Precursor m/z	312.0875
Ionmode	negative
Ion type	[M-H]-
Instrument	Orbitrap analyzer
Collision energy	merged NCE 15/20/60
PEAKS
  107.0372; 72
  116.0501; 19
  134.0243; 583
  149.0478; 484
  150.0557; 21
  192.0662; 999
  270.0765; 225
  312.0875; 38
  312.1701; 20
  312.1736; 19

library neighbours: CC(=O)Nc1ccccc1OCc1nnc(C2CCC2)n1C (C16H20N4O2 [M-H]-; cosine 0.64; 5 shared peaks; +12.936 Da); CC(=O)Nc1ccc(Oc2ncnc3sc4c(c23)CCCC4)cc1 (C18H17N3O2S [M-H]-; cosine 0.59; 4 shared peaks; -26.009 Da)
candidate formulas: C17H15NO5 (-0.8 ppm), C10H17F6NOS (+4.1 ppm), C10H12FN7O4 (+4.1 ppm); 26 CHNOPSFCl formulas within 5 ppm
formula: C17H15NO5
fragments: 270.0765 C15H12NO4-, 192.0662 C10H10NO3-, 149.0478 C8H7NO2-, 134.0243 C7H4NO2-, 107.0372 C6H5NO-
neutral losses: C2H2O (ketene) to 270.0765
smiles: O(c1ccc(NC(C)=O)cc1)C1(C)OC(=O)c2ccccc2O1
name: Parcetasal
